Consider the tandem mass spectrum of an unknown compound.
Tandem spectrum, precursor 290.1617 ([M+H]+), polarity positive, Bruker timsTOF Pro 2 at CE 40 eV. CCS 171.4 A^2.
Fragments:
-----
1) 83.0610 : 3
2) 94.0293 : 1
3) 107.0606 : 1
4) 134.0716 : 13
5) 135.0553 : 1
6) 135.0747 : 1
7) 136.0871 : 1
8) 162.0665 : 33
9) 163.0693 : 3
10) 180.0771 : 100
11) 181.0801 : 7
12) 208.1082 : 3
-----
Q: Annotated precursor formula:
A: C14H20N5O2+
Q: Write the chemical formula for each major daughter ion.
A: 208.1082 C10H14N3O2+; 180.0771 C8H10N3O2+; 162.0665 C8H8N3O+; 134.0716 C7H8N3+
Q: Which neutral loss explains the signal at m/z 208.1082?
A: C4H6N2
Q: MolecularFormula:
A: C14H19N5O2
Q: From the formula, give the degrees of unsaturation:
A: 8
Q: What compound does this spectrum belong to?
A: ethyl 4-methyl-2-{[2-(2-methyl-1H-imidazol-1-yl)ethyl]amino}pyrimidine-5-carboxylate
Q: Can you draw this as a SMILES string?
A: CCOC(=O)c1cnc(NCCn2ccnc2C)nc1C
